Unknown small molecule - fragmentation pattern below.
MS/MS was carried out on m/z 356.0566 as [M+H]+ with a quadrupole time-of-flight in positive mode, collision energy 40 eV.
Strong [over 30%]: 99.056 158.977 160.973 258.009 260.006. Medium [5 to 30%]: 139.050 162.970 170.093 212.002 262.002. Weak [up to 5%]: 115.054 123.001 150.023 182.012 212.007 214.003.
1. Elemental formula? C15H15Cl2N3O3
2. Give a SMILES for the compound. c1(NC(=O)CN(C)C(=O)Cc2ccc(Cl)c(Cl)c2)cc(C)on1
